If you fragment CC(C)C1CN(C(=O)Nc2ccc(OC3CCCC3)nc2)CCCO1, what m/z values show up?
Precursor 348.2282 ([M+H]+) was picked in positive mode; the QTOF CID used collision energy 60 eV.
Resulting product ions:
below 5% at m/z 76.019.
5-30% at m/z 91.030.
above 30% of base peak at m/z 119.024 137.035.
